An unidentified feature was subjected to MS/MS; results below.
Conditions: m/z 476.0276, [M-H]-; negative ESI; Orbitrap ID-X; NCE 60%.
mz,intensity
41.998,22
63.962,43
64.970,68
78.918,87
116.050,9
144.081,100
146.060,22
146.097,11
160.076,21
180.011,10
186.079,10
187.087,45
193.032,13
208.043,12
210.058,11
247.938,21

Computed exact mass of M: 477.0358. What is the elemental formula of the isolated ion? C20H19BrN3O4S-. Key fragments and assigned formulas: 247.938 C7H7BrNO2S-, 208.043 C10H10NO2S-, 187.087 C11H11N2O-, 144.081 C10H10N-, 78.918 Br-, 64.970 HO2S-, 63.962 O2S-, 41.998 CNO-. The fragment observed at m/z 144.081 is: C10H10N-. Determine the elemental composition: C20H20BrN3O4S. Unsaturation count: 12. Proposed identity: N-[4-(3-{[(4-BROMOPHENYL)METHYL]SULFAMOYL}-4-METHYLPHENYL)-3-METHYL-1,2-OXAZOL-5-YL]ACETAMIDE. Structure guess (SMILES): Brc1ccc(CNS(=O)(=O)c2cc(-c3c(C)noc3NC(C)=O)ccc2C)cc1.
